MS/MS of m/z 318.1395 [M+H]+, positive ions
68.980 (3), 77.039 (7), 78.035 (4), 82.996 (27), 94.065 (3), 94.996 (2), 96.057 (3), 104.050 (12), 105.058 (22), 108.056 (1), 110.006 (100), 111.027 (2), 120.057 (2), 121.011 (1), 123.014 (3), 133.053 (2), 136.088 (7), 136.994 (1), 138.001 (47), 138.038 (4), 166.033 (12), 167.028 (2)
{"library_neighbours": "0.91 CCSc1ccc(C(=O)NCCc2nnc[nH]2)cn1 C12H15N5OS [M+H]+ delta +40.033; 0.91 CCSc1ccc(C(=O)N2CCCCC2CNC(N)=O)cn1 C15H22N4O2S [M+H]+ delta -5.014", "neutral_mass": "317.1310", "formula": "C15H19N5OS", "fragments": "166.033 C8H8NOS+; 138.001 C6H4NOS+; 110.006 C5H4NS+", "rdbe": "9", "smiles": "CCSc1ccc(C(=O)NCCc2nncn2C2CC2)cn1", "instrument": "Bruker timsTOF Pro 2", "collision_energy": "60 eV", "ccs": "183.6"}
